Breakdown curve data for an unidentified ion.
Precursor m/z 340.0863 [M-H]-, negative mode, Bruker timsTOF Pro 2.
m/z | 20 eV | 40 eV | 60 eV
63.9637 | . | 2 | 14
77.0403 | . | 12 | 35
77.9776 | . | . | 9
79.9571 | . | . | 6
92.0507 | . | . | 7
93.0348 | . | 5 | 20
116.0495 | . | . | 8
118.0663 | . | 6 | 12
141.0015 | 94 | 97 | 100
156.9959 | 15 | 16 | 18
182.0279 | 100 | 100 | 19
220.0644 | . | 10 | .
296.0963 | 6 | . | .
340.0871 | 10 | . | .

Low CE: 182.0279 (C8H8NO2S-) most intense. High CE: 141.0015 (C6H5O2S-) most intense.
MS2 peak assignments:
220.0644 C8H14NO4S-; 182.0279 C8H8NO2S-; 156.9959 C6H5O3S-; 141.0015 C6H5O2S-; 118.0663 C8H8N-; 93.0348 C6H5O-; 77.0403 C6H5-; 63.9637 O2S-
Which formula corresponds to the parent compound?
C15H19NO6S
Compound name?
2-{1,9-dioxa-4-azaspiro[5.5]undecane-4-sulfonyl}benzoic acid
Assigned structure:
O=C(O)c1ccccc1S(=O)(=O)N1CCOC2(CCOCC2)C1
